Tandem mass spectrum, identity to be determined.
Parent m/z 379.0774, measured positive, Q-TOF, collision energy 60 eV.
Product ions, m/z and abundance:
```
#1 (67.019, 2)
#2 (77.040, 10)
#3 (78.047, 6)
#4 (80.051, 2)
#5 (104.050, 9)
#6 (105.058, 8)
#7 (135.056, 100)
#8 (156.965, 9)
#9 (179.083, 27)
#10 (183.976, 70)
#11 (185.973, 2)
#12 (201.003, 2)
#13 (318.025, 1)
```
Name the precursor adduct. [M+H]+. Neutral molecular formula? C16H19BrN4O2. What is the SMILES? n1[nH]c2c(c1C(=O)NCc1cc(C)c(Br)cn1)CC(C)OC2C.
